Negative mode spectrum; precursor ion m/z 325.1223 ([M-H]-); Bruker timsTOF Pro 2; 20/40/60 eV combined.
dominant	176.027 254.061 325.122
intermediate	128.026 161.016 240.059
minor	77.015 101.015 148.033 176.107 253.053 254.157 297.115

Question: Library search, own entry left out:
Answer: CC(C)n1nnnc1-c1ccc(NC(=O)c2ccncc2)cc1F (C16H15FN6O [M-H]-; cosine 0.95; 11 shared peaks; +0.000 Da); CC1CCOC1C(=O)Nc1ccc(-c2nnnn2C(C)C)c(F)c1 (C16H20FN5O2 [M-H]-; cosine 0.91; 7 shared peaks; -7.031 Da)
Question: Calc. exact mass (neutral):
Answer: 326.1291
Question: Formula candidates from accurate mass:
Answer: C8H17ClF2N10 (+0.5 ppm), C13H24F2N2OS2 (-0.7 ppm), C16H15FN6O (+1.3 ppm), C16H23O5P (+3.9 ppm), C8H19F5N6S (-5.0 ppm); 55 CHNOPSFCl formulas within 10 ppm
Question: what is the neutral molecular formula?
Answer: C16H15FN6O
Question: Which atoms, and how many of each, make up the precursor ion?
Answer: C16H14FN6O-
Question: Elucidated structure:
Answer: CC(C)n1nnnc1-c1ccc(NC(=O)c2cccnc2)cc1F
